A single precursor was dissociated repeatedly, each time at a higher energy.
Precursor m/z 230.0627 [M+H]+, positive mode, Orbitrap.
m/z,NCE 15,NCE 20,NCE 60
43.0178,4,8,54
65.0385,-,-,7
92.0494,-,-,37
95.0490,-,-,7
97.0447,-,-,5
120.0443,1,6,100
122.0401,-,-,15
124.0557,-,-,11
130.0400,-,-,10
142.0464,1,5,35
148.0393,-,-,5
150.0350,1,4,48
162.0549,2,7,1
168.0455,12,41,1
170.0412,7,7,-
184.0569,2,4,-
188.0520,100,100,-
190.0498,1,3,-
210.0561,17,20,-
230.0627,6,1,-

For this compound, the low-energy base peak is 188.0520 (C8H8F2NO2+) and the high-energy base peak is 120.0443 (C7H6NO+).
formula	C10H9F2NO3
smiles	CC(=O)Nc1ccccc1C(F)(F)C(=O)O
